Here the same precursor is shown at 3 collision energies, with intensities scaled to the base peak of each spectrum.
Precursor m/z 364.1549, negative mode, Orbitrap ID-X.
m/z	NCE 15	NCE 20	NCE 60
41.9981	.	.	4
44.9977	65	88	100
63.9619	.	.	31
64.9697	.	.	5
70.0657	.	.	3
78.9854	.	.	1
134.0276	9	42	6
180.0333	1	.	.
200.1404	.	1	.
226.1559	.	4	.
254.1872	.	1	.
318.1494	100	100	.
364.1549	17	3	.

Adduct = [M+HCOO]-
Fragments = 318.1494 C13H24N3O4S-; 134.0276 C4H8NO2S-; 63.9619 O2S-
Formula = C13H25N3O4S
Smiles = CC1(C)COCCN1CCNC(=O)N1CCS(=O)(=O)CC1
